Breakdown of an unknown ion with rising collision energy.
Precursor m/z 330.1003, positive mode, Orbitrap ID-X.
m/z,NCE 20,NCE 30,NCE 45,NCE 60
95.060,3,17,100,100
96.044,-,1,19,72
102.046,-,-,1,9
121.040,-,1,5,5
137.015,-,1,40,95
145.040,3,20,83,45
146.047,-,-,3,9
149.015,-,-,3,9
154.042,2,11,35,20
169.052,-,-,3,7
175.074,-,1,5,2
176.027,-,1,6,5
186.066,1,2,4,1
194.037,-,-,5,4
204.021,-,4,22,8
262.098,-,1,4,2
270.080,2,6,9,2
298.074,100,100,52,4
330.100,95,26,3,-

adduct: [M+H]+
formula: C17H16ClN3O2
smiles: COC(CNc1cc(=O)n2ccccc2n1)c1ccccc1Cl
